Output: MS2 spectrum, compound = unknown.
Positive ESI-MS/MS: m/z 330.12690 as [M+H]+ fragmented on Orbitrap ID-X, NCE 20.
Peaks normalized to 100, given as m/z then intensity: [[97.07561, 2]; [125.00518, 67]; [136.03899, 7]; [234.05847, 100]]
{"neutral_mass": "329.1198", "fragments": "234.05847 C12H12NO2S+, 136.03899 C7H6NO2+, 125.00518 C6H5OS+", "formula": "C17H19N3O2S", "rdbe": "10", "groups": "amide; furan; thiophene; pyrazole", "smiles": "Cc1csc(C(=O)NCC(c2ccco2)n2nc(C)cc2C)c1"}
